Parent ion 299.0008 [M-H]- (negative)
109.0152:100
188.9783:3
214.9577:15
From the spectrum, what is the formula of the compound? C10H9ClN4O3S. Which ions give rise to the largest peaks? 214.9577 C8H4ClO3S-, 188.9783 C7H6ClO2S-, 109.0152 C3HN4O-. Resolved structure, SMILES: O=C(CS(=O)(=O)c1ccc(Cl)cc1)Nc1ncn[nH]1. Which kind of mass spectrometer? Orbitrap ID-X. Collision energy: NCE 30%.
